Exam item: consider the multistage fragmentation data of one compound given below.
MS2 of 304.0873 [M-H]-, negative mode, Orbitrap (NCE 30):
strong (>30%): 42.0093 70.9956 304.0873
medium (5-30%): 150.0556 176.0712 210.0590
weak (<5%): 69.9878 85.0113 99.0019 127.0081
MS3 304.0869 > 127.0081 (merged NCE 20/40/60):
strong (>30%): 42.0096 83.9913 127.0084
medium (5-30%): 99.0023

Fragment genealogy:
C13H14N5O2S- -(C10H11NO2)-> C3H3N4S-
Empirical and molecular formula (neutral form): C13H15N5O2S. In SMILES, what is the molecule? n1nc(C2CSCCN2C(=O)c2ccc(OC)cc2)n[nH]1. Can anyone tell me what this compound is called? 4-(4-methoxybenzoyl)-3-(1H-1,2,3,4-tetrazol-5-yl)thiomorpholine.
